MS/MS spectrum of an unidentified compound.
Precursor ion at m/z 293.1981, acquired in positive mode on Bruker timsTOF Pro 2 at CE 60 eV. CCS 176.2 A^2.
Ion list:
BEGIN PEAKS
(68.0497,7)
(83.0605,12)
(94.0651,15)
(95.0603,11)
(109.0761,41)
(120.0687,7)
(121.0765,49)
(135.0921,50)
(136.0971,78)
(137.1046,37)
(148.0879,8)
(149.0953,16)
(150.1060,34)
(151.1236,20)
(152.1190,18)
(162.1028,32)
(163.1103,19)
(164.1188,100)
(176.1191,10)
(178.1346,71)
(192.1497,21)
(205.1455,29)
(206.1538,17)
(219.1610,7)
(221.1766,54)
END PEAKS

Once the [M+H]+ adduct is accounted for, M = 293.1981 - 1.0073 = 292.1908 Da.
Neutral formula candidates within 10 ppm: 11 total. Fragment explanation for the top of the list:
C13H29N2O3P -2.6 ppm, 56%
C15H24N4O2 +3.1 ppm, 100%
C8H21FN10O +8.4 ppm, 66%
C10H22F2N8 -9.3 ppm, 38%
Looks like C15H24N4O2 is the answer: fragments fit, +3.1 ppm, RDBE 6.
Annotated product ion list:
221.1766 C12H21N4+, loss of C3H4O2
178.1346 C10H16N3+, loss of C5H9NO2
164.1188 C9H14N3+, loss of C6H11NO2
135.0921 C8H11N2+, loss of C7H14N2O2
121.0765 C7H9N2+, loss of C8H16N2O2
These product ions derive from Cc1cc(N2CCN(C(C)C(=O)O)CC2)nc(C(C)C)n1, molecular formula C15H24N4O2.
